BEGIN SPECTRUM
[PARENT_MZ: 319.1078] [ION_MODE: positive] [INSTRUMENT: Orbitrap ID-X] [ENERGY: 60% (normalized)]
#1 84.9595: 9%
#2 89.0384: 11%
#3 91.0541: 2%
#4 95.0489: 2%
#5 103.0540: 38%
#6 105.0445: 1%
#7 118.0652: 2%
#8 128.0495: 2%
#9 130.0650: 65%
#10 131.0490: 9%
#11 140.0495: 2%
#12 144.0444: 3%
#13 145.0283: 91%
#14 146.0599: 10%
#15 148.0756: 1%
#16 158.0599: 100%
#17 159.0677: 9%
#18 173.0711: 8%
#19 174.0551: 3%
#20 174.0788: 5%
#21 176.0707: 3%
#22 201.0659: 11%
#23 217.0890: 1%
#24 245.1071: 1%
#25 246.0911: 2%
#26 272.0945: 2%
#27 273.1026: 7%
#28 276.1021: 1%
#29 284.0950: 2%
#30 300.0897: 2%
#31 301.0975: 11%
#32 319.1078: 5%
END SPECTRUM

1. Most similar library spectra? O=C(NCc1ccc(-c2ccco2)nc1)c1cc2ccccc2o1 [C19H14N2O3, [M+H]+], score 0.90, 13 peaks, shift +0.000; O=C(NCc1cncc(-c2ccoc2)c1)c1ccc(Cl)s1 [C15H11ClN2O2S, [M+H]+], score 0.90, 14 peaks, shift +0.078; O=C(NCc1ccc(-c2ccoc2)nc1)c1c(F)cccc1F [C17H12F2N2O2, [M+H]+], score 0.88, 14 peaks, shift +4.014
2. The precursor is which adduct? [M+H]+
3. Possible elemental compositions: C19H14N2O3 (+0.3 ppm), C11H24ClFN2OS2 (+0.8 ppm), C15H18F3O2P (+2.7 ppm), C9H20F2N4O2S2 (+3.0 ppm); 34 CHNOPSFCl formulas within 5 ppm
4. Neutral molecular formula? C19H14N2O3
5. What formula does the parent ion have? C19H15N2O3+
6. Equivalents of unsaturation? 14
7. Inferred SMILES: O=C(NCc1cncc(-c2ccoc2)c1)c1cc2ccccc2o1
